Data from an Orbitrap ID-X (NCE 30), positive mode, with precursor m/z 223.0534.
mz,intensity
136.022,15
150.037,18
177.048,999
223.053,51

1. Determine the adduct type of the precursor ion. [M+H]+
2. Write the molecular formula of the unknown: C10H10N2O2S
3. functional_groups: carboxylic acid, thiazole
4. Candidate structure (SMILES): Cc1nc(-c2cc(C(=O)O)n(C)c2)cs1
